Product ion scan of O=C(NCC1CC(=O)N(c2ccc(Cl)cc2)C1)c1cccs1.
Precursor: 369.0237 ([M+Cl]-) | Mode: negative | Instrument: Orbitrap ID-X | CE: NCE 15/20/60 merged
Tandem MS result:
#m/z,интенсивность
369.0251,1.00
333.0471,0.35
301.0572,0.28
111.0563,0.83
82.9961,0.29
